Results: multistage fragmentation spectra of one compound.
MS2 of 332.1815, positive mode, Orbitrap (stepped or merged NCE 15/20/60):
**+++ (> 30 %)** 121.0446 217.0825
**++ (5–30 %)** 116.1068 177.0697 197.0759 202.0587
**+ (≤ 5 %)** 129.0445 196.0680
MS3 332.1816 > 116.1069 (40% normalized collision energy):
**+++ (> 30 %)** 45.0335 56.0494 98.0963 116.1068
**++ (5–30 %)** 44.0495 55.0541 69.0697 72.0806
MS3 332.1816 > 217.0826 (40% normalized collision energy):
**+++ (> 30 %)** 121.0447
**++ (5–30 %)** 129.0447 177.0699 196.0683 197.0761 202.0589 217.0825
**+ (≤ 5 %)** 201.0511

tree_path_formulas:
C20H24F2NO+ -(C14H10F2)-> C6H14NO+
C20H24F2NO+ -(C6H13NO)-> C14H11F2+
1. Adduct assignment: [M+H]+
2. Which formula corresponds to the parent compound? C20H23F2NO
3. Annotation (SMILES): c1cc(C(C)(OCCN2CCCC2)c2ccc(F)cc2)ccc1F
